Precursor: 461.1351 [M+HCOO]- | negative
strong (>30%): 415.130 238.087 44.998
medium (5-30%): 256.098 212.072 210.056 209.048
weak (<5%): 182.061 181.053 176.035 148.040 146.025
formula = C24H20N2O5
fragments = 415.130 C24H19N2O5-, 256.098 C15H14NO3-, 238.087 C15H12NO2-, 209.048 C13H7NO2-, 44.998 CHO2-
neutral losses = CH2O2 (formic acid from the adduct) to 415.130
name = N-(1,3-BENZODIOXOL-5-YLMETHYL)-10-ETHYL-11-OXO-10,11-DIHYDRODIBENZO[B,F][1,4]OXAZEPINE-8-CARBOXAMIDE
smiles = CCN1C(=O)c2ccccc2Oc2ccc(C(=O)NCc3ccc4c(c3)OCO4)cc21
instrument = Orbitrap ID-X
collision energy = merged NCE 15/20/60
